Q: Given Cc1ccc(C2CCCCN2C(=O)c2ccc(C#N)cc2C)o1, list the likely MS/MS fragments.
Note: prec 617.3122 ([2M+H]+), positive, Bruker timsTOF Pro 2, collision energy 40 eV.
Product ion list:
peakList:
- {mz: 144.0449, intensity: 50, annotation: "C9H6NO+"}
- {mz: 149.0969, intensity: 28, annotation: "C10H13O+"}
- {mz: 227.1186, intensity: 100, annotation: "C14H15N2O+"}
- {mz: 309.1605, intensity: 9, annotation: "C19H21N2O2+"}
CCS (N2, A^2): 248.4
